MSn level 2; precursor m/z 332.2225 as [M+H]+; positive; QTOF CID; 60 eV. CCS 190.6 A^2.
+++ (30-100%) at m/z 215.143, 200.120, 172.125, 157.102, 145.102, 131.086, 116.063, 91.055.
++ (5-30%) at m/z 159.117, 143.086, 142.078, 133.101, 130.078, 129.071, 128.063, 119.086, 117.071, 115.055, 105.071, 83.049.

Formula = C20H29NO3
Name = N-[(3-hydroxyoxolan-3-yl)methyl]-5,5,8,8-tetramethyl-5,6,7,8-tetrahydronaphthalene-2-carboxamide
Smiles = C1COCC1(O)CNC(=O)c1ccc2c(c1)C(C)(C)CCC2(C)C
